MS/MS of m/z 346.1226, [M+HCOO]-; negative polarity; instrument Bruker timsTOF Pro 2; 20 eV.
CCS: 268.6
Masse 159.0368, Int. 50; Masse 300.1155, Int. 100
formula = C13H17F2N3O3
fragments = 300.1155 C13H16F2N3O3-
groups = urea; pyridine
name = 1-[6-(difluoromethoxy)pyridin-3-yl]-3-(2,2-dimethyloxolan-3-yl)urea
smiles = CC1(C)OCCC1NC(=O)Nc1ccc(OC(F)F)nc1
